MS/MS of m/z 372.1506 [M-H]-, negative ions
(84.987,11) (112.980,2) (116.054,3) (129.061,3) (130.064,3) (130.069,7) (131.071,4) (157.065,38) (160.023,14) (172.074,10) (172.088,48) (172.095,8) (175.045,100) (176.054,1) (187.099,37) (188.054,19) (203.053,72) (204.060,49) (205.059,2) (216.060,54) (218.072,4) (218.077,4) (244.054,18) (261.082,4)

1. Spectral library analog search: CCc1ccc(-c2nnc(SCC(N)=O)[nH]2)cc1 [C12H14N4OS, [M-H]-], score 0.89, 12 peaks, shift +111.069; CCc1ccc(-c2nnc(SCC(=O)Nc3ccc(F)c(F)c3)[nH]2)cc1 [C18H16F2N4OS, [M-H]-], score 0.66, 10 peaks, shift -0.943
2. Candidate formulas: C18H23N5O2S (+1.7 ppm), C17H28Cl2F3N (+7.5 ppm), C15H24F5N3S (-8.7 ppm), C14H24F4N3O2P (+9.8 ppm); 76 CHNOPSFCl formulas within 10 ppm
3. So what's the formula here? C18H23N5O2S
4. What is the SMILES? CCc1ccc(-c2nnc(SCC(=O)NC(=O)NC3CCCC3)[nH]2)cc1
5. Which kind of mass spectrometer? Bruker timsTOF Pro 2
6. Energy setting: 60 eV
7. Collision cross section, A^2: 201.6
